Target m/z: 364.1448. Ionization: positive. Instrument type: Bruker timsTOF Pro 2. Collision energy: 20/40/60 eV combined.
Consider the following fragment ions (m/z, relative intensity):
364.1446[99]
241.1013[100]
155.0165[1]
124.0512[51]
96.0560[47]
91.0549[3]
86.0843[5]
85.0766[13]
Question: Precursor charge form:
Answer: [M+H]+
Question: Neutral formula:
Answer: C16H21N5O3S
Question: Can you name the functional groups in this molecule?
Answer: amide; sulfonamide; benzene ring; piperazine
Question: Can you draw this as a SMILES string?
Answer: Cc1ccc(S(=O)(=O)N2CCN(C(=O)CCc3nnc[nH]3)CC2)cc1
Question: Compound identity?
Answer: 1-[4-(4-methylbenzenesulfonyl)piperazin-1-yl]-3-(4H-1,2,4-triazol-3-yl)propan-1-one
